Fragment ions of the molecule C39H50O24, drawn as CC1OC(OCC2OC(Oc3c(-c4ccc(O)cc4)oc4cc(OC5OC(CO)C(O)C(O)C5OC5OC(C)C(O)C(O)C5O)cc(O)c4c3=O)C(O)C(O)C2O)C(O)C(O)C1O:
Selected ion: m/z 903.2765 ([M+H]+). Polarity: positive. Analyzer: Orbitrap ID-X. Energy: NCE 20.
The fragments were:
449.1081 100
287.0554 82
85.0281 15 C4H5O2+
129.0543 12 C6H9O3+
147.0649 5 C6H11O4+
